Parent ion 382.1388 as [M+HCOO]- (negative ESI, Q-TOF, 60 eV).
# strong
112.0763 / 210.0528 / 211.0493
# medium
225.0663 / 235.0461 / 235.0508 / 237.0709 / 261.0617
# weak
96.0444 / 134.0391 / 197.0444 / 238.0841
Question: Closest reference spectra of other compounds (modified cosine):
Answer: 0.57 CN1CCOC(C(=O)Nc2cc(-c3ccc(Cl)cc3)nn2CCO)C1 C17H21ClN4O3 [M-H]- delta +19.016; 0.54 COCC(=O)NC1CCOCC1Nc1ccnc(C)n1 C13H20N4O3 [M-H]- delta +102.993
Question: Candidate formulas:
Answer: C17H18F3N3O (+1.2 ppm), C12H25ClN5O2P (-8.4 ppm), C14H22F3N3OS (-8.8 ppm); 51 CHNOPSFCl formulas within 10 ppm
Question: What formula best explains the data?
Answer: C17H18F3N3O
Question: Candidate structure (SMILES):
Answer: CNC(=O)C1(C)CCN(c2ccnc3cc(C(F)(F)F)ccc23)C1
